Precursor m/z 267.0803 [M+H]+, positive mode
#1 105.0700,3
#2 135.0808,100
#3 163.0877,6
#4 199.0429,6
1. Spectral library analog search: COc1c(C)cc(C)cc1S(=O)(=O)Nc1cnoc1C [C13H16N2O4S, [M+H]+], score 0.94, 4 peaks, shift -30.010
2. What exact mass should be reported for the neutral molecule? 266.0725
3. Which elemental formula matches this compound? C12H14N2O3S
4. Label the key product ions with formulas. 199.0429 C9H11O3S+, 135.0808 C9H11O+, 105.0700 C8H9+
5. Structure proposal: COc1cc(S(=O)(=O)n2cccn2)c(C)cc1C
6. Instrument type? Bruker timsTOF Pro 2
7. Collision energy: 20 eV
8. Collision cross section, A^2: 156.2
